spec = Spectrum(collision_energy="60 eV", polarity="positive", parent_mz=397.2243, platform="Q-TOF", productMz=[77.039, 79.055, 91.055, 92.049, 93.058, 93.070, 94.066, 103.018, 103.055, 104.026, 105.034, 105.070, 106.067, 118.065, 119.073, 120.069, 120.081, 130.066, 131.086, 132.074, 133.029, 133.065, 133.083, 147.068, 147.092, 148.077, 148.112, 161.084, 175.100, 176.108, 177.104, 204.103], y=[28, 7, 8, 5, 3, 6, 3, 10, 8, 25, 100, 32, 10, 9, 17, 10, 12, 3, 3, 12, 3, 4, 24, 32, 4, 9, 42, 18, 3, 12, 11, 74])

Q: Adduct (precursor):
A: [M+H]+
Q: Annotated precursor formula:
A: C22H29N4O3+
Q: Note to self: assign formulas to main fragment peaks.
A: 204.103 C12H14NO2+, 148.112 C10H14N+, 119.073 C8H9N+, 105.034 C7H5O+, 77.039 C6H5+
Q: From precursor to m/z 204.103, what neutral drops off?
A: C10H15N3O
Q: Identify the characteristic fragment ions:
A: 105.034 = benzoyl, 77.039 = phenyl
Q: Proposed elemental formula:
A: C22H28N4O3
Q: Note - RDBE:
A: 11
Q: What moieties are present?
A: amide; aniline nitrogen; benzene ring; pyridine; morpholine
Q: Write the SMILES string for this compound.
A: CCN(CC)C(=O)c1ccc(C(=O)NCc2cccc(N3CCOCC3)n2)cc1
